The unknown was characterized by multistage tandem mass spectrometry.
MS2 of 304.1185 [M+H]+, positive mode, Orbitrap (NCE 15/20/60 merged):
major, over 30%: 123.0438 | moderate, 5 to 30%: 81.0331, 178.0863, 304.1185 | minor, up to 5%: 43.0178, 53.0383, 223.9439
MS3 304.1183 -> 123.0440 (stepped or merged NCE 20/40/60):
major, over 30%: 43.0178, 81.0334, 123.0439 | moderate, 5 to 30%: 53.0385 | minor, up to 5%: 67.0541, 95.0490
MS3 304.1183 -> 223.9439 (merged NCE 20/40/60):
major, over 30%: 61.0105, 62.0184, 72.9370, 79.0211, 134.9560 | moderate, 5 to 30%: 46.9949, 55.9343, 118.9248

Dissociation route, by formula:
C16H18NO5+ -(C9H11NO3)-> C7H7O2+
Formula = C16H17NO5
Smiles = Cc1cc(C(=O)N2CC(Oc3cc(C)oc(=O)c3)C2)c(C)o1
